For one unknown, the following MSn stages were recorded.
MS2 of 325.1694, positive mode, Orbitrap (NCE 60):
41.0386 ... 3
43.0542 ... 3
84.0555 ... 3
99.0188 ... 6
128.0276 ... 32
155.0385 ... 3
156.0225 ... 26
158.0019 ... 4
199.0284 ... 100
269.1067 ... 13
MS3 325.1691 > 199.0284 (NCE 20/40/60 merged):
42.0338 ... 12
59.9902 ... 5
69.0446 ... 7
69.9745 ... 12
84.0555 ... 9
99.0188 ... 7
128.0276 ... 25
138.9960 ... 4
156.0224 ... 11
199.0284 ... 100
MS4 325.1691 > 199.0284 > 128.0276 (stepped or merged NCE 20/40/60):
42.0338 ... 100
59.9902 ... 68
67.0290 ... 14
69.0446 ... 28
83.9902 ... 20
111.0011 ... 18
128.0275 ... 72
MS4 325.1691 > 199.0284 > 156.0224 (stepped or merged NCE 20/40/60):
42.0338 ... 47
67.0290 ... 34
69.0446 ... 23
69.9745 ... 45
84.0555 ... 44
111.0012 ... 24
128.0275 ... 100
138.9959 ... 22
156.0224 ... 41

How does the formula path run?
C15H25N4O2S+ -(C9H18)-> C6H7N4O2S+ -(CHNO)-> C5H6N3OS+
Which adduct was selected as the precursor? [M+H]+
Give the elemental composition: C15H24N4O2S
Structure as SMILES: CCCCCn1c(SC(C)CC)nc2c1c(=O)[nH]c(=O)n2C
